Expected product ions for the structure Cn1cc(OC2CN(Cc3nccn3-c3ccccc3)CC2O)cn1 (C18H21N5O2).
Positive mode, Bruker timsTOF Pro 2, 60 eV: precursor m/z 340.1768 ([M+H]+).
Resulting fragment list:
77.0393;12.6
82.0661;64.6
89.0394;5.1
98.0606;7.6
99.0690;3.3
103.0550;39.5
104.0517;14.4
116.0503;19.1
117.0580;14.1
130.0657;73.9
145.0771;9.0
155.0611;12.1
156.0692;89.6
157.0766;100.0
196.1090;4.0
CCS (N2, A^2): 184.2
